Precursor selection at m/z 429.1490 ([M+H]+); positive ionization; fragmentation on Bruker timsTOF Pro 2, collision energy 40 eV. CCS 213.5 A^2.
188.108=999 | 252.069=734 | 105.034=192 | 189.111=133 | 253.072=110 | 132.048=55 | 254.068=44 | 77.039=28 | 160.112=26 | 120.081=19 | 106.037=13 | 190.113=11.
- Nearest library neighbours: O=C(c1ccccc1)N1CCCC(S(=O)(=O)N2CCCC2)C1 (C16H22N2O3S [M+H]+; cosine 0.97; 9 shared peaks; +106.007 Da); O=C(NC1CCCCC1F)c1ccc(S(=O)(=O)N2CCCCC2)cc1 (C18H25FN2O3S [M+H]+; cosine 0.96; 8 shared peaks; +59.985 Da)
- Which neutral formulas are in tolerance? C14H26ClFN6O4S (+2.0 ppm), C22H24N2O5S (+2.6 ppm), C15H19ClF2N10O (+4.1 ppm), C10H28Cl2FN8O3P (+8.0 ppm), C12H26ClN8O5P (-8.2 ppm); 227 CHNOPSFCl formulas within 10 ppm
- Neutral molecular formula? C22H24N2O5S
- Determine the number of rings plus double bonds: 12
- Predicted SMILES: O=C(OCC(=O)N1CCc2ccccc21)c1ccc(S(=O)(=O)N2CCCCC2)cc1
